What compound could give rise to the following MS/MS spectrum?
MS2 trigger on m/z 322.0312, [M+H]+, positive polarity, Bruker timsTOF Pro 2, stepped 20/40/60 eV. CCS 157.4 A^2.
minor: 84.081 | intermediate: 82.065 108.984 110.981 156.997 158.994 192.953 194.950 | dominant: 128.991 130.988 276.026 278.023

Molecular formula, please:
C12H13ClFNO4S
Double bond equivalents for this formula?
6
Notes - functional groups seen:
carboxylic acid, sulfonamide, benzene ring, pyrrolidine, aryl fluoride, aryl chloride
Putative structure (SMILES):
CC1CCC(C(=O)O)N1S(=O)(=O)c1cc(F)ccc1Cl
